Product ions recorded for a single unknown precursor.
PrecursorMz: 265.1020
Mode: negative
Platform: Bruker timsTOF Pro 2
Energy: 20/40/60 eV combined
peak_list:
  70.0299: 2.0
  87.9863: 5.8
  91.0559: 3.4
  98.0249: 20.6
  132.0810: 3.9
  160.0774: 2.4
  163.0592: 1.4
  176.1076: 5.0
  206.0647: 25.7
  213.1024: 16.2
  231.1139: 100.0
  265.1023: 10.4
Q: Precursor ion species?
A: [M-H]-
Q: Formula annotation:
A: C13H18N2O2S
Q: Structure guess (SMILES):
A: Cc1ccc(C(C)NC(=O)CSCC(N)=O)cc1
Q: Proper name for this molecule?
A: 2-[(carbamoylmethyl)sulfanyl]-N-[1-(4-methylphenyl)ethyl]acetamide
